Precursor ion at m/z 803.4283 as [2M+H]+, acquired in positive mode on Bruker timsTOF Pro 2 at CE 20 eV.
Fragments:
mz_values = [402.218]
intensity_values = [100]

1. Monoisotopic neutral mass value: 401.2103
2. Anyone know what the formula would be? C25H27N3O2
